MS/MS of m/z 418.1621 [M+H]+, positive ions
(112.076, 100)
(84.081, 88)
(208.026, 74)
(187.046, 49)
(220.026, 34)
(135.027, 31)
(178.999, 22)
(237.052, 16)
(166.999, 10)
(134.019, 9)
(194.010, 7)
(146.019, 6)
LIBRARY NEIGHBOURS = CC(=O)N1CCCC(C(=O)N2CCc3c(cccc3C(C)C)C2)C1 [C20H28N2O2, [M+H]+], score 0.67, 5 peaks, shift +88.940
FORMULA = C21H27N3O2S2
DIAGNOSTIC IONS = 84.081 = tetrahydropyridinium (piperidine type)
SMILES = CCCC(=O)N1CCCC(C(=O)N2CCc3sc(-c4csc(C)n4)cc3C2)C1
INSTRUMENT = Bruker timsTOF Pro 2
COLLISION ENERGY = 60 eV
CCS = 194.2
